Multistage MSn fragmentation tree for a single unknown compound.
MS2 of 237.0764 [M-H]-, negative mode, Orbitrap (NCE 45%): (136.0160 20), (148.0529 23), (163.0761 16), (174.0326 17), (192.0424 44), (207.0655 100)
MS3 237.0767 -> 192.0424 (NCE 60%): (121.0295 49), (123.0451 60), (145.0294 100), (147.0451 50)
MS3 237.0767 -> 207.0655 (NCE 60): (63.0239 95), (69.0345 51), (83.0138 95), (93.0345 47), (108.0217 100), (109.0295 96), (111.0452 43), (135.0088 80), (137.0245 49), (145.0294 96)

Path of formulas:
C12H13O5- -(C2H5O)-> C10H8O4-
C12H13O5- -(CH2O)-> C11H11O4-
Formula: C12H14O5
Class: Tetralins
Smiles: COc1cc2c(c(O)c1CO)C(=O)CCC2O
